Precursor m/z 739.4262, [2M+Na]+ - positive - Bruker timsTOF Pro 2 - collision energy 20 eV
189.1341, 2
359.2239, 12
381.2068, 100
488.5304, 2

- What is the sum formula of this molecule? C20H27FN4O
